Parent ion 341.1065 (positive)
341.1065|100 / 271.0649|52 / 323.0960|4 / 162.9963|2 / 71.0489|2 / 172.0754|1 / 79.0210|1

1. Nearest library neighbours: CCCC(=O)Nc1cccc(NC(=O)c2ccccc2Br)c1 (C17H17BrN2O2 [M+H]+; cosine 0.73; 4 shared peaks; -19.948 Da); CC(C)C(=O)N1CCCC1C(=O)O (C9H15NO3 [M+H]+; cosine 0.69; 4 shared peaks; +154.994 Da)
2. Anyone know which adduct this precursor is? [M+H]+
3. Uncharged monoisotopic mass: 340.0994
4. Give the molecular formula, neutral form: C17H16N4O2S
5. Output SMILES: CCCC(=O)Nc1ccc(NC(=O)c2ccc3nsnc3c2)cc1
6. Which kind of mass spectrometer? Orbitrap ID-X
7. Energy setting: NCE 20
